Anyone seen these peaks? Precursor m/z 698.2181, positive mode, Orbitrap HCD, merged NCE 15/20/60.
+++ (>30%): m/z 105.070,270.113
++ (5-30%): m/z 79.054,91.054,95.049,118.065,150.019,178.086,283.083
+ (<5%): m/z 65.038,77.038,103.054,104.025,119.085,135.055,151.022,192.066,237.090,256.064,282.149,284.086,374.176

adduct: [M+NH4]+
precursor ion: C34H40N3O9S2+
fragments: 270.113 C16H16NO3+; 178.086 C10H12NO2+; 118.065 C8H8N+; 105.070 C8H9+; 91.054 C7H7+
formula: C34H36N2O9S2
rdbe: 18
groups: ester, methoxy, aniline nitrogen, sulfonamide, benzene ring
smiles: COC(=O)CN(c1ccc(CN(c2ccc(OCc3ccc(C)cc3)c(C(=O)OC)c2)S(=O)(=O)Cc2ccccc2)cc1)S(C)(=O)=O
name: PTP1B-IN-2
